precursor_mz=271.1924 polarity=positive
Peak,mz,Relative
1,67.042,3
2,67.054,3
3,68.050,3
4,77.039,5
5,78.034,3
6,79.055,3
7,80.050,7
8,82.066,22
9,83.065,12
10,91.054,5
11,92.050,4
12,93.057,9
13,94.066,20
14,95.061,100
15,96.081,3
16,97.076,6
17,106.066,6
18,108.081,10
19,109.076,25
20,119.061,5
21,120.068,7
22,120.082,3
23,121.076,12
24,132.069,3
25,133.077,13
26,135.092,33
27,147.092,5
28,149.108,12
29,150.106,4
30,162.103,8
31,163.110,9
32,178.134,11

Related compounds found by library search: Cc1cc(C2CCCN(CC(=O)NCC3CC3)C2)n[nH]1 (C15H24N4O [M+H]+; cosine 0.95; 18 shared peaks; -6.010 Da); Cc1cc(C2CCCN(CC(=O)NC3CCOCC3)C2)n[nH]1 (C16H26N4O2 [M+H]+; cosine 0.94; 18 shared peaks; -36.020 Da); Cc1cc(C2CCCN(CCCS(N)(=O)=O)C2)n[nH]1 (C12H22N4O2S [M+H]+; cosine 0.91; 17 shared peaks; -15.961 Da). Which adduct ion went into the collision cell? [M+H]+. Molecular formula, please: C16H22N4. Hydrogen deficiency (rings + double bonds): 8. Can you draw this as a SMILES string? Cc1cc(C2CCCN(CCc3ccccn3)C2)n[nH]1. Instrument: Bruker timsTOF Pro 2. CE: 60 eV. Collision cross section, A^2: 160.7.
